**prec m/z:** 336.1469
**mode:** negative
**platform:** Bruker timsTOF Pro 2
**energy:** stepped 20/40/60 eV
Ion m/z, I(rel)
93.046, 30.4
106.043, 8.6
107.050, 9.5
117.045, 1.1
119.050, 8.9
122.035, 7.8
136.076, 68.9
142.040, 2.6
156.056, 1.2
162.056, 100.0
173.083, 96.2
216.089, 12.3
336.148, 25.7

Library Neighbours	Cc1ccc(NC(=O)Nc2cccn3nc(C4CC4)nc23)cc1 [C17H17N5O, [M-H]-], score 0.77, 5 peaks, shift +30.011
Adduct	[M-H]-
Neutral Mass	337.1539
Candidate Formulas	C10H21ClFN9O (0.0 ppm), C18H19N5O2 (+0.9 ppm), C15H28FNO2S2 (-1.1 ppm), C13H22F3N5S (-1.9 ppm); 38 CHNOPSFCl formulas within 10 ppm
Formula	C18H19N5O2
Fragments	173.083 C9H9N4-, 162.056 C9H8NO2-, 136.076 C8H10NO-
Rdbe	12
Groups	phenol; urea; benzene ring; pyridine; pyrazole
Smiles	Cc1cc(NC(=O)NCCc2cccc(O)c2)n(-c2ccccn2)n1
